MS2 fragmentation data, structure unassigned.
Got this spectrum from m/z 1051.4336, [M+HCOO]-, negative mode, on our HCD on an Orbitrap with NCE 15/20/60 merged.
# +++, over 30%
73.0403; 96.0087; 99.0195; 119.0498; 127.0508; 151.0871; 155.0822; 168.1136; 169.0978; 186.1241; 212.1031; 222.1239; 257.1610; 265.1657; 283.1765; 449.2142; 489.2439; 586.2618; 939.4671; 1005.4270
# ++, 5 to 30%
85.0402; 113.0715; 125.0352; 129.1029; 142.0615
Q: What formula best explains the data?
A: C43H66N12O12S2
Q: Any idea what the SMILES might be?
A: C(N)(=O)CC1NC(=O)C(CCC(N)=O)NC(=O)C(C(C)CC)NC(=O)C(Cc2ccc(O)cc2)NC(=O)C(N)CSSCC(C(=O)N2CCCC2C(=O)NC(CC(C)C)C(=O)NCC(N)=O)NC1=O
Q: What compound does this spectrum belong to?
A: oxystin
